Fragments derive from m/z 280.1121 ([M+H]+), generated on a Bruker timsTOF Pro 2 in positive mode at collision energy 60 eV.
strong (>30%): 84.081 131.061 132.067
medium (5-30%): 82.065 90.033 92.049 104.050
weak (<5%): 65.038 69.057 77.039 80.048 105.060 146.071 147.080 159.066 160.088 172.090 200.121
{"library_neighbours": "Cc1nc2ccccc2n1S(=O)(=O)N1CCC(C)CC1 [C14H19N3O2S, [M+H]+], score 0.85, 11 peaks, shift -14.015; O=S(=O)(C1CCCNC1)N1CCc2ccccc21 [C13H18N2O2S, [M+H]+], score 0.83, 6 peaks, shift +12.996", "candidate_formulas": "C13H17N3O2S (+2.4 ppm), C15H18ClNO2 (+7.9 ppm), C14H18NO3P (+8.6 ppm); 24 CHNOPSFCl formulas within 10 ppm", "formula": "C13H17N3O2S", "fragments": "132.067 C8H8N2+, 131.061 C8H7N2+, 84.081 C5H10N+, 82.065 C5H8N+, 65.038 C5H5+", "diagnostic_ions": "84.081 = tetrahydropyridinium (piperidine type)", "smiles": "Cc1nc2ccccc2n1S(=O)(=O)N1CCCCC1"}
